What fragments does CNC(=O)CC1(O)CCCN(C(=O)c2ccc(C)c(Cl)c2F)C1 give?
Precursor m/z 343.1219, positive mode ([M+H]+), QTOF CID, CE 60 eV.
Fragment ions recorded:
peakList = [(96.081,20,"C6H10N+"),(107.030,181,"C7H4F+"),(108.038,58,"C7H5F+"),(116.991,49),(143.007,778,"C7H5ClF+"),(171.002,999,"C8H5ClFO+")]
CCS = 257.8
